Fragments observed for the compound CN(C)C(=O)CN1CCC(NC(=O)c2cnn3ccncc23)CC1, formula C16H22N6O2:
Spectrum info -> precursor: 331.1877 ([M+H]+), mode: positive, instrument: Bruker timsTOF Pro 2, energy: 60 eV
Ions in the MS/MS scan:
91.0299 6
118.0408 15 C6H4N3+
146.0355 100 C7H4N3O+
200.0697 2
